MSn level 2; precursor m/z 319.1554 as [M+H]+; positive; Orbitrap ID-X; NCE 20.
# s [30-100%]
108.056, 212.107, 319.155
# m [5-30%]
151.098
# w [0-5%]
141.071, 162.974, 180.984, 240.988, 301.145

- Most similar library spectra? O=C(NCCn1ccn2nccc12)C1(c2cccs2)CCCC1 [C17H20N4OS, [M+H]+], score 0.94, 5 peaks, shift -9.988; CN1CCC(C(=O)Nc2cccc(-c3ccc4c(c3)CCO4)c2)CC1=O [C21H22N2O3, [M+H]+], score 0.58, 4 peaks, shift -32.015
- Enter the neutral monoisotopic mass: 318.1481
- Neutral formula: C19H18N4O
- Label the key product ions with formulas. 212.107 C14H14NO+; 151.098 C7H11N4+; 108.056 C5H6N3+
- Functional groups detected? amide, benzene ring, imidazole, pyrazole
- Enter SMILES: C(=O)(Cc1cccc2ccccc12)NCCn1ccn2nccc12
